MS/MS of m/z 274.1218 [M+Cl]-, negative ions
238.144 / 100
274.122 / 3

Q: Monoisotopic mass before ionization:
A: 239.1521
Q: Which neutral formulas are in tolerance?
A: C13H21NO3 (+1.1 ppm), C6H21N7OS (-1.8 ppm), C11H23F2NS (+2.0 ppm), C10H22FNO4 (-3.7 ppm); 5 CHNOPSFCl formulas within 5 ppm
Q: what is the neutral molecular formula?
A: C13H21NO3
Q: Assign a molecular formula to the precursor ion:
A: C13H21ClNO3-
Q: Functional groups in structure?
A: carboxylic acid, amide
Q: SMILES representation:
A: N(C(=O)C1CCCC1)C1CCC(C(=O)O)CC1
Q: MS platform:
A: Orbitrap ID-X
Q: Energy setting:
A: NCE 20%
